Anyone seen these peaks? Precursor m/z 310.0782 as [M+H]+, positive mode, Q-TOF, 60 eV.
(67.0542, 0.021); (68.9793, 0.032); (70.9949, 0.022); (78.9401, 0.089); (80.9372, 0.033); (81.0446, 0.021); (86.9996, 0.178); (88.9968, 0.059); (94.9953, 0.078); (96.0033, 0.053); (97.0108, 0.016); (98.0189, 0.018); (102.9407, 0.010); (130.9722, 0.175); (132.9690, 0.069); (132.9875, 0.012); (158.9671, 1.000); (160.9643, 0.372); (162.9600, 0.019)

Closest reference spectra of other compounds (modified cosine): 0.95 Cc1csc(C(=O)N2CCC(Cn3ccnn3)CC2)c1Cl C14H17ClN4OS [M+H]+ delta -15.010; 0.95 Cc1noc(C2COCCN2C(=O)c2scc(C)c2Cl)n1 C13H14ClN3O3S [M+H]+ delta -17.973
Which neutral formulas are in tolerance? C14H16ClN3OS (+2.1 ppm), C13H16N3O2PS (+2.7 ppm), C9H13F6N3S (-8.1 ppm), C7H12F5N5OS (+8.6 ppm); 62 CHNOPSFCl formulas within 10 ppm
Formula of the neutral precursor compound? C14H16ClN3OS
Proposed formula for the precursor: C14H17ClN3OS+
Q: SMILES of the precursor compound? Cc1csc(C(=O)NC2CC(Cn3cccn3)C2)c1Cl
